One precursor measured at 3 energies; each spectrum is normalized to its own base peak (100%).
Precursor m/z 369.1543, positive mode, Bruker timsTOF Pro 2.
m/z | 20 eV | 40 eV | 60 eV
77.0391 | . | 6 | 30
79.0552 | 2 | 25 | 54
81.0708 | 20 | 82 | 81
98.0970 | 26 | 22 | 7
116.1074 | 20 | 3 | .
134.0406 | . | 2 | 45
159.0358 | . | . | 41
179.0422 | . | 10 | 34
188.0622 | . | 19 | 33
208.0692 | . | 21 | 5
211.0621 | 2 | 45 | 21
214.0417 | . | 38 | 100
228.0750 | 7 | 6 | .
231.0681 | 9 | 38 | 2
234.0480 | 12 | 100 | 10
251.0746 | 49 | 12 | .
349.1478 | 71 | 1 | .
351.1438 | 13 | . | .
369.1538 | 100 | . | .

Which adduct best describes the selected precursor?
[M+H]+
Peak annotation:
351.1438 C17H18F3N4O+; 349.1478 C17H19F2N4O2+; 251.0746 C8H10F3N4O2+; 234.0480 C8H7F3N3O2+; 231.0681 C11H8FN4O+; 188.0622 C10H7FN3+; 116.1074 C6H14NO+; 98.0970 C6H12N+
Top-ranked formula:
C17H19F3N4O2
What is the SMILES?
CC1(C)C(O)CC1NC(=O)Nc1cnn(-c2ccccc2)c1C(F)(F)F
